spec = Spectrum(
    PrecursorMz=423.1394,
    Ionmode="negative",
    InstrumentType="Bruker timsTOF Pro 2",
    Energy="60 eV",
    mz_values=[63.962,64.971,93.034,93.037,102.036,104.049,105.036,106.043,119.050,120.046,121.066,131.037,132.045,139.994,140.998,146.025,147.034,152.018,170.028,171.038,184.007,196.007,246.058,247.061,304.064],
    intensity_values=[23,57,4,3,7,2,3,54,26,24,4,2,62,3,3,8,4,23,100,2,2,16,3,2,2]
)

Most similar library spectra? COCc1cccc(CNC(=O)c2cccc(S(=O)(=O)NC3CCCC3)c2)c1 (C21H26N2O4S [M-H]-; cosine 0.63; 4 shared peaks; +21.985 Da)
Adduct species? [M-H]-
Formula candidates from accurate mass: C23H24N2O4S (+2.4 ppm), C14H21N10O4P (-4.3 ppm), C12H30ClFN6O3S2 (-6.3 ppm); 215 CHNOPSFCl formulas within 10 ppm
Assigned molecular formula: C23H24N2O4S
Mass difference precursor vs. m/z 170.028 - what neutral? C16H15NO2
Inferred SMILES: COc1ccccc1CCNC(=O)c1cccc(S(=O)(=O)NCc2ccccc2)c1
